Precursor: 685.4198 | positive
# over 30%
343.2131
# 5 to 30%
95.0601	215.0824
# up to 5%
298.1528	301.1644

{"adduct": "[2M+H]+", "formula": "C19H26N4O2", "precursor_ion": "C38H53N8O4+", "fragments": "343.2131 C19H27N4O2+, 215.0824 C12H11N2O2+, 95.0601 C5H7N2+", "groups": "amide; tertiary amine; benzene ring; pyrrolidine; imidazole", "smiles": "CC1CN(C(=O)c2ccc(OCc3nccn3C)cc2)CC1N(C)C", "instrument": "Bruker timsTOF Pro 2", "collision_energy": "20/40/60 eV combined", "ccs": "272.7"}
